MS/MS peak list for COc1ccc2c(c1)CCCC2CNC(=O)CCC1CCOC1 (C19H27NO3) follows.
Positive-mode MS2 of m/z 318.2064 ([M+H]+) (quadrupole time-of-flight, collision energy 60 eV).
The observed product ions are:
77.0387 11.9
91.0551 70.2
103.0550 42.3
105.0709 33.3
107.0497 14.5
115.0551 28.5
117.0706 42.5
121.0655 79.2
128.0627 39.5
129.0703 39.7
131.0501 72.0
133.0652 20.9
135.0809 15.7
145.0657 100.0
146.0732 95.8
147.0809 37.1
158.0732 16.1
159.0806 33.4
160.0889 98.4
175.1121 44.9
CCS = 178.4
